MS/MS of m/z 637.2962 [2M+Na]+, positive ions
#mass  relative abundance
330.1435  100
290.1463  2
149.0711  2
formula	C15H21N3O4
fragments	330.1435 C15H21N3NaO4+
smiles	CNC(=O)C1(COC)CCCN1C(=O)c1cccnc1OC
instrument	Bruker timsTOF Pro 2
collision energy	60 eV
ccs	241.3
